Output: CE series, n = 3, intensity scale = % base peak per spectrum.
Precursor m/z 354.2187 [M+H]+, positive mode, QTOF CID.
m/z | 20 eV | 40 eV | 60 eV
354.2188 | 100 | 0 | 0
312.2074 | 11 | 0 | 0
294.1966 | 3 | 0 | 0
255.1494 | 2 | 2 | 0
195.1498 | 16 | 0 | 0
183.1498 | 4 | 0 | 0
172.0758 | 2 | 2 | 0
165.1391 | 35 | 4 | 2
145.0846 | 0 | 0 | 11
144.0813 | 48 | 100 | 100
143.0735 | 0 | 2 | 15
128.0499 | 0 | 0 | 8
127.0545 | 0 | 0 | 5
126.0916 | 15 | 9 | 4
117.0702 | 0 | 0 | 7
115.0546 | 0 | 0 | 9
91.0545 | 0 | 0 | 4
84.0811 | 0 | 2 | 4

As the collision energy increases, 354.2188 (C21H28N3O2+) gives way to 144.0813 (C10H10N+) as the dominant ion.
FORMULA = C21H27N3O2
SMILES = N1(C(=O)Cn2c(C)cc3ccccc32)CCCC1CN(C(C)=O)C1CC1
